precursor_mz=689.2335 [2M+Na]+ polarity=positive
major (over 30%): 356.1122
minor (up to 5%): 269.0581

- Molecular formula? C18H15N5O2
- Identify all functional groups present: amide; lactam; benzene ring; pyridine; pyrazole
- Write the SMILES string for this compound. CN1C(=O)CN(C(=O)c2cc(-n3cccn3)ccn2)c2ccccc21
- Instrument: Bruker timsTOF Pro 2
- CE: 20/40/60 eV combined
- CCS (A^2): 247.3
